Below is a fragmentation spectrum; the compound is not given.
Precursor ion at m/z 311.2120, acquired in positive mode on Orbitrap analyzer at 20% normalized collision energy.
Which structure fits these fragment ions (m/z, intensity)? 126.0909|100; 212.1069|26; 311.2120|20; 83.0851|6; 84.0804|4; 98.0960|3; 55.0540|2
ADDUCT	[M+H]+
FORMULA	C20H26N2O
SMILES	CCn1cc(-c2ccc(C)cc2)cc1C(=O)N1CCCC(C)C1
NAME	1-[1-ETHYL-4-(4-METHYLPHENYL)-1H-PYRROLE-2-CARBONYL]-3-METHYLPIPERIDINE
